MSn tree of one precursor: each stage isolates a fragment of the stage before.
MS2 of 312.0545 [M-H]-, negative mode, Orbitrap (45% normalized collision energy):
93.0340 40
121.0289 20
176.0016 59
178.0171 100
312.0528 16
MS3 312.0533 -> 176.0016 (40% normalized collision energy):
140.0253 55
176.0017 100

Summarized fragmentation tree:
C16H11ClN3O2- -(C8H8O2)-> C8H3ClN3-
What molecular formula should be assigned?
C16H12ClN3O2
What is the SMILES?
Clc1ccc2ncnc(NCc3ccc4c(c3)OCO4)c2c1
Which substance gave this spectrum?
MBCQ
